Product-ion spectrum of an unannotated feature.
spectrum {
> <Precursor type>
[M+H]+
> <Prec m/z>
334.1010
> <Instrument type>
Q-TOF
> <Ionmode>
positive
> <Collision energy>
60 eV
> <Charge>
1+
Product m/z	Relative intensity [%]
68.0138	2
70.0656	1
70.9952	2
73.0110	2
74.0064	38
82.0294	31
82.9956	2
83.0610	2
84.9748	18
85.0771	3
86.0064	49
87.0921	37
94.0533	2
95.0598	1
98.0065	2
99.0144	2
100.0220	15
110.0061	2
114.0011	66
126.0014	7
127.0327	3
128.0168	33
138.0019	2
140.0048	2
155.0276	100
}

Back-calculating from [M+H]+, 334.1010 - 1.0073 yields a neutral mass of 333.0937 Da.
73 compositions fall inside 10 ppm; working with C11H19N5O3S2 (+2.4 ppm; RDBE 5).
Going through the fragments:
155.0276 C6H7N2OS+, loss of C5H13N3O2S
114.0011 C4H4NOS+, loss of C7H16N4O2S
87.0921 C4H11N2+, loss of C7H9N3O3S2
86.0064 C3H4NS+, loss of C8H16N4O3S
74.0064 C2H4NS+, loss of C9H16N4O3S
Substructures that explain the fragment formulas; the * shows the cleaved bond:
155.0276 *C(=O)c1c(C)nsc1NC
87.0921 *N1CCN(*)CC1
The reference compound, C1CN(S(=O)(=O)NC)CCN1C(=O)c1c(C)nsc1NC, has the formula C11H19N5O3S2.
